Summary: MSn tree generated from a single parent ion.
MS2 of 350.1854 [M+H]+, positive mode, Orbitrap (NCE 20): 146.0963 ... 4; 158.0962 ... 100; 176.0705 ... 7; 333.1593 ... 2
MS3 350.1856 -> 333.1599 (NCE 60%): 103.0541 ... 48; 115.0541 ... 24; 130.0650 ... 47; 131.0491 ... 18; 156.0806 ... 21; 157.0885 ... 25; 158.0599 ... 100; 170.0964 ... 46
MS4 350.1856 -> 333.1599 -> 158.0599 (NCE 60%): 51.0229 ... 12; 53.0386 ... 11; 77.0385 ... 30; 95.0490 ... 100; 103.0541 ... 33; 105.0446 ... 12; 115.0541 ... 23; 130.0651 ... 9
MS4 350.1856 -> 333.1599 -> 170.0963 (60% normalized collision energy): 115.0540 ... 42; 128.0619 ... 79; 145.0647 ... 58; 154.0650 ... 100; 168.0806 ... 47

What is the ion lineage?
C21H24N3O2+ -(H3N)-> C21H21N2O2+ -(C11H13NO)-> C10H8NO+
C21H24N3O2+ -(H3N)-> C21H21N2O2+ -(C9H9NO2)-> C12H12N+
1. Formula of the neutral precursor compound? C21H23N3O2
2. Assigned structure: Cc1[nH]c2ccccc2c1CCNCc1ccc(C=CC(=O)NO)cc1
3. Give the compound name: Panobinostat
